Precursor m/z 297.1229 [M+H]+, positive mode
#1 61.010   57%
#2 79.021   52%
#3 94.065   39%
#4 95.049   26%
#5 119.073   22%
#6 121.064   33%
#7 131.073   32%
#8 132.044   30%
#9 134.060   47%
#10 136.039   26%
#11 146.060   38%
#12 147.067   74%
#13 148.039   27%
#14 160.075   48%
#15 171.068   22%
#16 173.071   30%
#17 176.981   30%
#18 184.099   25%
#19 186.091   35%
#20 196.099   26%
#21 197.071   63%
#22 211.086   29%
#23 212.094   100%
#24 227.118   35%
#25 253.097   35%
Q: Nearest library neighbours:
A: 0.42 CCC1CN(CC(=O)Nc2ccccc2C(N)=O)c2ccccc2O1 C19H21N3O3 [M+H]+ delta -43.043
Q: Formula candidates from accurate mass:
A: C9H20N4O5S (+0.6 ppm), C17H16N2O3 (-1.6 ppm), C8H18FN6O3P (-2.0 ppm), C12H19F3N2OS (-4.7 ppm); 18 CHNOPSFCl formulas within 5 ppm
Q: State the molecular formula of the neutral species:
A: C17H16N2O3
Q: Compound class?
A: Azoles / Pyrazoles
Q: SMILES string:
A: COc1ccc(-c2c(-c3ccc(O)cc3O)n[nH]c2C)cc1
Q: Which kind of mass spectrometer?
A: Orbitrap ID-X
Q: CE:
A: NCE 60
